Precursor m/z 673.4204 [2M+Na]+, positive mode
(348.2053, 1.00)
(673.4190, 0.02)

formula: C20H27N3O
instrument: Bruker timsTOF Pro 2
collision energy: stepped 20/40/60 eV
ccs: 266.9
